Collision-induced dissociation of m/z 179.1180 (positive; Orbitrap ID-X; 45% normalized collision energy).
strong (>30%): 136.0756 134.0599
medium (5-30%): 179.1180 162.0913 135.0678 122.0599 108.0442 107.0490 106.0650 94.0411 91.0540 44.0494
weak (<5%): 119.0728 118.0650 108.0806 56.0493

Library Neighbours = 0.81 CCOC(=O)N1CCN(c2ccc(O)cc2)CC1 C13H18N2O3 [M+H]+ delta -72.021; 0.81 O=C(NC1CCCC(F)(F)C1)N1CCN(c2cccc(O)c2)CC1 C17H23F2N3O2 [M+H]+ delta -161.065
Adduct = [M+H]+
Candidate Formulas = C10H14N2O (+0.6 ppm)
Formula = C10H14N2O
Precursor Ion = C10H15N2O+
Fragments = 136.0756 C8H10NO+; 134.0599 C8H8NO+; 108.0442 C6H6NO+; 106.0650 C7H8N+; 44.0494 C2H6N+
Name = 1-(4-Hydroxyphenyl)piperazine
Smiles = Oc1ccc(N2CCNCC2)cc1
